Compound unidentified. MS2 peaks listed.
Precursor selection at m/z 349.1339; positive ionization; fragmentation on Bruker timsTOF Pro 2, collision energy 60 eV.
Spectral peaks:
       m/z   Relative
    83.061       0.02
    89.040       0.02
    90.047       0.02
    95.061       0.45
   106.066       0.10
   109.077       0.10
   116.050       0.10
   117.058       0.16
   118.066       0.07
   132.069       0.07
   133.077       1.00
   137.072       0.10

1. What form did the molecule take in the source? [M+H]+
2. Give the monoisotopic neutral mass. 348.1256
3. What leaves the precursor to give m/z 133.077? C8H12N2O3S
4. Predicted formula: C16H20N4O3S
5. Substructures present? amide; aniline nitrogen; sulfonamide; benzene ring; pyrazole
6. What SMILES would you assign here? Cn1cc(CCC(=O)Nc2cccc3c2CCN3S(C)(=O)=O)cn1
